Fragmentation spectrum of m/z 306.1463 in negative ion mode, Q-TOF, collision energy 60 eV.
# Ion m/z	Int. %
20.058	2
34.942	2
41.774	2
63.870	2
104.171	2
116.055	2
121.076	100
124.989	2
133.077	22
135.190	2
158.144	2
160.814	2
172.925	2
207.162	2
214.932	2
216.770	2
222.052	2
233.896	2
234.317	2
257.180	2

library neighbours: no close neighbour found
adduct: [M-H]-
formula: C15H21N3O4
precursor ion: C15H20N3O4-
fragments: 133.077 C8H9N2-; 121.076 C7H9N2-
smiles: Cn1nc(C(=O)NC2(CC(=O)O)CCOCC2)cc1C1CC1
